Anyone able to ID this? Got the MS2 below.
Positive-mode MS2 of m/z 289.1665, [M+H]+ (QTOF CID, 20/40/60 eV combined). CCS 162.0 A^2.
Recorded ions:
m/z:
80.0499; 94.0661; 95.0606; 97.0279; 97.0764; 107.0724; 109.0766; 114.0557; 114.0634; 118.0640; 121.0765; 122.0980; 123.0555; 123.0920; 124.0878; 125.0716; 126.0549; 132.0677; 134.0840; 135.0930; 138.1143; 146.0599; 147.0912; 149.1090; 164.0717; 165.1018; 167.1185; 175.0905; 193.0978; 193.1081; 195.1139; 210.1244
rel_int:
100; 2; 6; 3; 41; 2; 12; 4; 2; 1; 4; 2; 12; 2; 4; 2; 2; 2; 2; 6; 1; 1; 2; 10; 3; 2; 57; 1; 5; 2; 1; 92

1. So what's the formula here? C15H20N4O2
2. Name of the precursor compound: (2S,3S)-2-(1,5-dimethyl-1H-pyrazol-4-yl)-N-[(1H-pyrrol-2-yl)methyl]oxolane-3-carboxamide
3. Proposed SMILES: Cc1c(C2OCCC2C(=O)NCc2ccc[nH]2)cnn1C
